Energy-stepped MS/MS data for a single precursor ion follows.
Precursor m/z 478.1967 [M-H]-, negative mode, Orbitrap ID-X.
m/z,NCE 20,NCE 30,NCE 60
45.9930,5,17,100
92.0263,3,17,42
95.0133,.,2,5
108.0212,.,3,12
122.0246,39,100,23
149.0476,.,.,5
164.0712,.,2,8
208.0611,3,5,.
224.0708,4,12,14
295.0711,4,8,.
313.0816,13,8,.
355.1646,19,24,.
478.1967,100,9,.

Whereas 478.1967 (C26H28N3O6-) is the most intense fragment under gentle conditions, 45.9930 (NO2-) prevails under harsh ones.
Q: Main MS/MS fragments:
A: 355.1646 C20H23N2O4-; 313.0816 C16H13N2O5-; 224.0708 C14H10NO2-; 122.0246 C6H4NO2-; 45.9930 NO2-
Q: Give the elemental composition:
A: C26H29N3O6
Q: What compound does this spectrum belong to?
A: Nicardipine
Q: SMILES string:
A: COC(=O)C1=C(C)NC(C)=C(C(=O)OCCN(C)Cc2ccccc2)C1c1cccc([N+](=O)[O-])c1
